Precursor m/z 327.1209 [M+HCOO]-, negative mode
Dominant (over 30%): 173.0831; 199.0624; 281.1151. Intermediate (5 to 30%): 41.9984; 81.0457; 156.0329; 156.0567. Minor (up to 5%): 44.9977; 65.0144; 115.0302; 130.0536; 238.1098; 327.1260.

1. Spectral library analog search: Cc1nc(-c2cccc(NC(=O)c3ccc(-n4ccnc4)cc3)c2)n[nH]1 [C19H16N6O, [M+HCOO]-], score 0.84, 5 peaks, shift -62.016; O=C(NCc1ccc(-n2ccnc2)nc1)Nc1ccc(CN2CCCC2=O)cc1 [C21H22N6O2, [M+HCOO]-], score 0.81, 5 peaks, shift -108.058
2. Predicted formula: C14H14N6O
3. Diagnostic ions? 41.9984 = cyanate
4. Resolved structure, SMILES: c1cc(NC(=O)c2cnn(C)c2)cc(-c2n[nH]c(C)n2)c1
5. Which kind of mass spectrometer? Orbitrap ID-X, MSn scans merged into one pseudo-MS2
6. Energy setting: stepped or merged NCE 15/20/40/60
